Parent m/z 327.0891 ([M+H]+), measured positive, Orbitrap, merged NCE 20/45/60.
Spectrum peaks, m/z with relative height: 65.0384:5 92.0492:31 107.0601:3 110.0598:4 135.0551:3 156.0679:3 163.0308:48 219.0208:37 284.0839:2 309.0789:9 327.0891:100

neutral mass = 326.0822
precursor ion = C18H16ClN2O2+
fragments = 219.0208 C12H8ClO2+, 163.0308 C10H8Cl+, 92.0492 C6H6N+
formula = C18H15ClN2O2
rdbe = 12
groups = amide, benzene ring, pyridine, furan, aryl chloride
smiles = Cc1ccc(-c2ccc(C(=O)NCc3cccnc3)o2)cc1Cl
name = 5-(3-chloro-4-methylphenyl)-N-(pyridin-3-ylmethyl)furan-2-carboxamide
